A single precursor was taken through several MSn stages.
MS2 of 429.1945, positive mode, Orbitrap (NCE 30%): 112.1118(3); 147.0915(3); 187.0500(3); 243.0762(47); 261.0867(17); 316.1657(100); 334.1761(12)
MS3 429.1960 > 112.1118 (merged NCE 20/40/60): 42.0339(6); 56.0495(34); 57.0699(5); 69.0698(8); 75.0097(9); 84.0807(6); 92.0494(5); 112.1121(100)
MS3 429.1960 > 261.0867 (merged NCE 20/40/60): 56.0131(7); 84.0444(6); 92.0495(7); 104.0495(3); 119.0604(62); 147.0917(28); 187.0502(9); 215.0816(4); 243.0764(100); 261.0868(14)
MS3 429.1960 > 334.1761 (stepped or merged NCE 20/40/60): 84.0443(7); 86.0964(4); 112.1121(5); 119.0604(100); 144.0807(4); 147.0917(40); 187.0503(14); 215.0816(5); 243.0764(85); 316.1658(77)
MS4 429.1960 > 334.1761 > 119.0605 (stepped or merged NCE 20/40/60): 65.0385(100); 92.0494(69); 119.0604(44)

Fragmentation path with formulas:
C22H29N4O3S+ -(C15H15N3O3S)-> C7H14N+
1. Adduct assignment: [M+H]+
2. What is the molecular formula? C22H28N4O3S
3. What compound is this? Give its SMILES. CCN(CC)CCCN1C(=O)C(O)=C(C(=O)c2sc(C)nc2C)C1c1ccncc1
